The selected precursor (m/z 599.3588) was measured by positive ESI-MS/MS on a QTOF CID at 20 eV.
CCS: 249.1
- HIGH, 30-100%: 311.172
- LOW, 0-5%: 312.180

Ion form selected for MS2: [2M+Na]+. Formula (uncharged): C17H24N2O2.
